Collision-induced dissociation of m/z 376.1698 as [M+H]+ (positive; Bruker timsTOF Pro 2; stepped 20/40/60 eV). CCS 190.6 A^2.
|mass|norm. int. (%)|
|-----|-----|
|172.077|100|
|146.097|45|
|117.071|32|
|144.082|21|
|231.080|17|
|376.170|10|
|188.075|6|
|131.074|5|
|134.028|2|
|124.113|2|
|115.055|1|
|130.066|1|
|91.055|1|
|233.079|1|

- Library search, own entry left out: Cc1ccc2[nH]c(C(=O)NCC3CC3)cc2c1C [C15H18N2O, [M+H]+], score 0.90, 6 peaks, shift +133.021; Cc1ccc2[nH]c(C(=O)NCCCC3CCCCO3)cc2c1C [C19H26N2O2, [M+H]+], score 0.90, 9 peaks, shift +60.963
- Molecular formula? C19H25N3O3S
- Which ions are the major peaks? 188.075 C8H14NO2S+; 172.077 C11H10NO+; 146.097 C10H12N+; 144.082 C10H10N+; 131.074 C9H9N+
- Lost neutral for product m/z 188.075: C11H12N2O
- Putative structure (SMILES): C1CC1S(=O)(=O)N1CCCC(NC(=O)c2cc3c(C)c(C)ccc3[nH]2)C1
